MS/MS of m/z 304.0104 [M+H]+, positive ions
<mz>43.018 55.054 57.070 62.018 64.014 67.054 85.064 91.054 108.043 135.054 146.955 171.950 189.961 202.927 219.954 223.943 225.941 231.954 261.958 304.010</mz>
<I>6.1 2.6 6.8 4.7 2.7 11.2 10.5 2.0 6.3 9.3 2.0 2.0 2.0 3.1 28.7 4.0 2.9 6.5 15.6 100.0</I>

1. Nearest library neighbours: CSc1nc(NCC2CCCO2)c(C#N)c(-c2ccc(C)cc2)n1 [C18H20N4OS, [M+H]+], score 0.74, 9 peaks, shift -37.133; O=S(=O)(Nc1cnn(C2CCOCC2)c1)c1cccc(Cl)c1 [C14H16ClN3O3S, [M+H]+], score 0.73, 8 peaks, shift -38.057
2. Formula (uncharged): C10H14BrN3OS
3. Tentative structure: CSc1ncc(Br)c(NCC2CCCO2)n1
4. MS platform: Orbitrap ID-X
5. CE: stepped or merged NCE 20/45/60
